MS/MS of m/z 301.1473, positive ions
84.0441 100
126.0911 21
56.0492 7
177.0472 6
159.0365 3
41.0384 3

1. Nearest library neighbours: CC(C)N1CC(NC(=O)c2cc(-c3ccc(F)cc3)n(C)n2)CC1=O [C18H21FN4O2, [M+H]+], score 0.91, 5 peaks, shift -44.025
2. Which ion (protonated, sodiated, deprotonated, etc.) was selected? [M+H]+
3. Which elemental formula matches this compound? C13H18F2N4O2
4. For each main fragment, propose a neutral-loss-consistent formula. 159.0365 C6H5F2N2O+, 126.0911 C7H12NO+, 84.0441 C4H6NO+, 56.0492 C3H6N+, 41.0384 C3H5+
5. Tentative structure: CC(C)N1CC(NC(=O)c2cc(C(F)F)n(C)n2)CC1=O
6. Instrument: Orbitrap ID-X
7. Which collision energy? NCE 60%
